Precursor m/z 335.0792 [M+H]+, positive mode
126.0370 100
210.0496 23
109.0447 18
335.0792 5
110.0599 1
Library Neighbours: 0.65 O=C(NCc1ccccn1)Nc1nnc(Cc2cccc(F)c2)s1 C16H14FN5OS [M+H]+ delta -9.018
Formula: C15H15FN4S2
Smiles: Cc1ccsc1CNn1cnnc1SCc1ccccc1F
Instrument: Orbitrap ID-X
Collision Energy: NCE 20
